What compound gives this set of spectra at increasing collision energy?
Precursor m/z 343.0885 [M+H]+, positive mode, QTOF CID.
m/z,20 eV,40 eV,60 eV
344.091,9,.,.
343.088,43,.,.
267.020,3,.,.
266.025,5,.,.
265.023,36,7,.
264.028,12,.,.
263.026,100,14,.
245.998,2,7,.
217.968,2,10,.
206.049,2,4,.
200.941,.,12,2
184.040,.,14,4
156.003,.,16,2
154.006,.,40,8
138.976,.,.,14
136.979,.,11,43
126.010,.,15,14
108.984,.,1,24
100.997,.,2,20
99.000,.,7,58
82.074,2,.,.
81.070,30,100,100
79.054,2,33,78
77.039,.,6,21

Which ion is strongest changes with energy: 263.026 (C9H12ClN2O3S+) at the low end, 81.070 (C6H9+) at the high end.
formula	C15H19ClN2O3S
smiles	CC1(NC(=O)c2ccc(Cl)c(S(=O)(=O)N(C)C)c2)CC=CC1
